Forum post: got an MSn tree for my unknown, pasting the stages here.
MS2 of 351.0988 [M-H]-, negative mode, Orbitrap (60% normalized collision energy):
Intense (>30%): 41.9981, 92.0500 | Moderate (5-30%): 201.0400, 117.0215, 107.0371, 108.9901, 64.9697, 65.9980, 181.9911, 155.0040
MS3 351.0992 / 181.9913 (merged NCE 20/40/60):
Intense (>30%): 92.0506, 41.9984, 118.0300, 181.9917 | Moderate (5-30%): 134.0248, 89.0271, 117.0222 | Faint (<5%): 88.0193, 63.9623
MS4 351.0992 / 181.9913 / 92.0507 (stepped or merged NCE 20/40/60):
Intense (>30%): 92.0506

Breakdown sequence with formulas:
C14H18F3N2O3S-, minus C7H14F3N gives C7H4NO3S-
{"formula": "C14H19F3N2O3S", "smiles": "CCCCN(C)S(=O)(=O)c1ccc(NC(=O)CC(F)(F)F)cc1"}
